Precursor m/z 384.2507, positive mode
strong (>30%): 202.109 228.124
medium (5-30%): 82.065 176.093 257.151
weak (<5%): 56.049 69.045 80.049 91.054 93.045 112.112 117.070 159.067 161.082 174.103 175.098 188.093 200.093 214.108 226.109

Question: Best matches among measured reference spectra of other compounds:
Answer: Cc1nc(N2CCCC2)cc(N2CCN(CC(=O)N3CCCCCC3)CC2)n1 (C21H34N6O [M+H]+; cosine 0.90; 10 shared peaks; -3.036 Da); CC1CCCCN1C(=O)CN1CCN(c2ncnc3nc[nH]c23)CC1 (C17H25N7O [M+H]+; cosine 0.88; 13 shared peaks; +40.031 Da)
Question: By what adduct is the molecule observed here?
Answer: [M+H]+
Question: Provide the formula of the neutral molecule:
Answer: C20H29N7O
Question: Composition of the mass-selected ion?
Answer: C20H30N7O+
Question: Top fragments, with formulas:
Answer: 257.151 C13H17N6+; 228.124 C12H14N5+; 202.109 C10H12N5+; 200.093 C10H10N5+; 176.093 C8H10N5+; 82.065 C5H8N+; 56.049 C3H6N+
Question: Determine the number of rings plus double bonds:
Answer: 10
Question: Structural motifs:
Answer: amide, tertiary amine, piperidine, piperazine, pyrazole, pyrimidine
Question: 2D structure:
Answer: Cc1nc(N2CCN(CC(=O)N3CCC(C)CC3)CC2)cc(-n2cccn2)n1
Question: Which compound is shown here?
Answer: 2-{4-[2-methyl-6-(1H-pyrazol-1-yl)pyrimidin-4-yl]piperazin-1-yl}-1-(4-methylpiperidin-1-yl)ethan-1-one
Question: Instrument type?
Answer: Orbitrap ID-X
Question: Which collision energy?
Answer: NCE 60
